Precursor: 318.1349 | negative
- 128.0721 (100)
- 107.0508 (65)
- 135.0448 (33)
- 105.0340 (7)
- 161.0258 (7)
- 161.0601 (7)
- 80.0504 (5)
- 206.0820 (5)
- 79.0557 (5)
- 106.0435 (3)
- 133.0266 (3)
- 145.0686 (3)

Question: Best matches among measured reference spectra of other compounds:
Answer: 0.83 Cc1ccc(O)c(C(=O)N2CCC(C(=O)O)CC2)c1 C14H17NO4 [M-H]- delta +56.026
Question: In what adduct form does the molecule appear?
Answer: [M-H]-
Question: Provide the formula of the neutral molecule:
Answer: C17H21NO5
Question: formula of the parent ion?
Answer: C17H20NO5-
Question: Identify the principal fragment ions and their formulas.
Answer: 206.0820 C11H12NO3-, 161.0601 C10H9O2-, 161.0258 C9H5O3-, 135.0448 C8H7O2-, 128.0721 C6H10NO2-, 107.0508 C7H7O-, 105.0340 C7H5O-, 80.0504 C5H6N-
Question: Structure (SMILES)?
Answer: O=C(O)C1CCCN(C(=O)CCc2ccc3c(c2)OCCO3)C1
Question: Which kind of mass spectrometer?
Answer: Bruker timsTOF Pro 2
Question: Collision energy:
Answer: 60 eV
Question: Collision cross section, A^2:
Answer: 174.3
